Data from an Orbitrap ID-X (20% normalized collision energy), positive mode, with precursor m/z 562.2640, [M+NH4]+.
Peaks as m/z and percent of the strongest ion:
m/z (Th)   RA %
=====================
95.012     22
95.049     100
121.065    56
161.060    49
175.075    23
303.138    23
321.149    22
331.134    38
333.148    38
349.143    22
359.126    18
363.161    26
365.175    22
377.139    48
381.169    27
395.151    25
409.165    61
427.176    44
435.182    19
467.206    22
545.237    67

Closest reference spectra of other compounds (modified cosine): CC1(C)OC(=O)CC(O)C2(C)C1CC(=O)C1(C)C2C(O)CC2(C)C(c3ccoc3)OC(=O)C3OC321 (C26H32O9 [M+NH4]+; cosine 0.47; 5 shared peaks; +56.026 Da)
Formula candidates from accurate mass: C27H38F2O7S (-0.8 ppm), C29H36O10 (-1.2 ppm), C18H38F2N2O14 (+2.0 ppm), C31H30F2N4O3 (+2.9 ppm), C21H40ClF2N6O2PS (-4.8 ppm); 212 CHNOPSFCl formulas within 5 ppm
What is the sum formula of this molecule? C29H36O10
What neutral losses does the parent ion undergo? H3N (ammonia from the adduct) to 545.237
Which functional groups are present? ester; lactone; alcohol; methoxy; furan; epoxide
Can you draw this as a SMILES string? COC(=O)C=CC12COC(C)(C)C1C(O)C(OC(C)=O)C1(C)C2CCC2(C)C(c3ccoc3)OC(=O)C3OC321
